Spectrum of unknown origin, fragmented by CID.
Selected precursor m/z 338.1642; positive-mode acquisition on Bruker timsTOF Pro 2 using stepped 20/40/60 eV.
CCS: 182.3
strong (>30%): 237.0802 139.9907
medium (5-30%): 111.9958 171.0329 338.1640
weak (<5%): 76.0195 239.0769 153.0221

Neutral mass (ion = [M+H]+): 338.1642 - 1.0073 = 337.1569 Da.
At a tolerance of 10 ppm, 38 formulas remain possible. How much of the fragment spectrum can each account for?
C17H24ClN3O2 +3.6 ppm, 99%
C16H24N3O3P +4.1 ppm, 99%
C15H20FN5O3 +5.7 ppm, 99%
Equally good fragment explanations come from C17H24ClN3O2 and C16H24N3O3P. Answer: C17H24ClN3O2, with +3.6 ppm error and RDBE 7.
Can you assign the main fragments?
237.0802 C12H14ClN2O+, loss of C5H11NO
171.0329 C7H8ClN2O+, loss of C10H17NO
139.9907 C6H3ClNO+, loss of C11H22N2O
111.9958 C5H3ClN+, loss of C12H22N2O2
Proposed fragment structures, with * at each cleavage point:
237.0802 *C1CCCC1N(C)C(=O)c1cncc(Cl)c1
171.0329 *N(C)C(=O)c1cncc(Cl)c1
139.9907 *C(=O)c1cncc(Cl)c1
111.9958 *c1cncc(Cl)c1
Best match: COC1CCN(C2CCCC2N(C)C(=O)c2cncc(Cl)c2)C1 [C17H24ClN3O2]
